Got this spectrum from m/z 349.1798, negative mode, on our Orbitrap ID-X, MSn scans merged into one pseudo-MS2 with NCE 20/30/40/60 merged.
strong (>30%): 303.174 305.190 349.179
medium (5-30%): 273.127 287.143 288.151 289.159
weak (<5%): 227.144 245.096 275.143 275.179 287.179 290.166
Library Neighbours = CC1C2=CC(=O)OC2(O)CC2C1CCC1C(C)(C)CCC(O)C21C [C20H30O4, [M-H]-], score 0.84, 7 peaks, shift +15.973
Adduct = [M-H]-
Formula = C23H26O3
Fragments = 305.190 C22H25O-, 303.174 C22H23O-, 288.151 C21H20O-, 287.143 C21H19O-, 273.127 C20H17O-
Class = Benzenoids > Benzene and substituted derivatives > Benzophenones
Groups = carboxylic acid, ketone, benzene ring
Smiles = Cc1cc2c(cc1C(=O)c1ccc(C(=O)O)cc1)C(C)(C)CCC2(C)C
